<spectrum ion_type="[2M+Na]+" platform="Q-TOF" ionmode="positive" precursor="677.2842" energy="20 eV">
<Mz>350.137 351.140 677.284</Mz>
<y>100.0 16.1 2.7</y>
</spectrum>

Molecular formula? C19H21NO4. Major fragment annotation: 350.137 C19H21NNaO4+. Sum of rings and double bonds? 10.
